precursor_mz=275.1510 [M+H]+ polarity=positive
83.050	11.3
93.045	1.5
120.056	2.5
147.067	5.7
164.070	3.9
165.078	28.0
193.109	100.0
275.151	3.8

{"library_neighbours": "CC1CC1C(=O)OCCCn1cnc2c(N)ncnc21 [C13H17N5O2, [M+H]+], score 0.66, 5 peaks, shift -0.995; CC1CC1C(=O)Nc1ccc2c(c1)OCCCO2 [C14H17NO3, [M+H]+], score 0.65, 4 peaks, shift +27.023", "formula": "C14H18N4O2", "fragments": "193.109 C9H13N4O+; 165.078 C7H9N4O+; 147.067 C7H7N4+; 83.050 C5H7O+", "rdbe": "8", "smiles": "CCn1c(C)cc2[nH]nc(NC(=O)C3CC3C)c2c1=O", "instrument": "Bruker timsTOF Pro 2", "collision_energy": "20/40/60 eV combined", "ccs": "164.7"}
